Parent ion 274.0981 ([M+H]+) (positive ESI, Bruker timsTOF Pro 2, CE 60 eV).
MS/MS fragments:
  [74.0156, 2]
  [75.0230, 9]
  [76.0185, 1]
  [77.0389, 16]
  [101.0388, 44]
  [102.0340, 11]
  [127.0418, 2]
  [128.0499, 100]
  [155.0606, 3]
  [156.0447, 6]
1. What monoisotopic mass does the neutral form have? 273.0902
2. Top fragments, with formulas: 128.0499 C9H6N+, 102.0340 C7H4N+, 77.0389 C6H5+
3. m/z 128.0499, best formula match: C9H6N+
4. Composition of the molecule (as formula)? C17H11N3O
5. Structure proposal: N#Cc1cccc(NC(=O)c2cccc3cccnc23)c1
